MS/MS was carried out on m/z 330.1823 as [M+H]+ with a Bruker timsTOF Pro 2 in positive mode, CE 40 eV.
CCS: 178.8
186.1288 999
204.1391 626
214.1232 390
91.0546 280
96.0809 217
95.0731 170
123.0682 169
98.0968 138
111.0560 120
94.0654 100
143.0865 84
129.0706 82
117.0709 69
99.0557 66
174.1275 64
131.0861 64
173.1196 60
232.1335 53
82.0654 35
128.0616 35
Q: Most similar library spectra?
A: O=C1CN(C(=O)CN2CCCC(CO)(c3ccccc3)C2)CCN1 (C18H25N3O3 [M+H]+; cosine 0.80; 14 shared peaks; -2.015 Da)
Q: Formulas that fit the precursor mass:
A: C16H28NO4P (-1.7 ppm), C18H23N3O3 (+3.3 ppm), C16H20FN7 (-4.2 ppm), C10H27N5O5S (+5.3 ppm); 35 CHNOPSFCl formulas within 10 ppm
Q: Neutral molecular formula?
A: C18H23N3O3
Q: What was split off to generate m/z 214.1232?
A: C4H8N2O2
Q: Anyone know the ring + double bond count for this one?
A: 9
Q: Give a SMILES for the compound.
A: Cc1cc(NC(=O)CN2CCCC(CO)(c3ccccc3)C2)no1
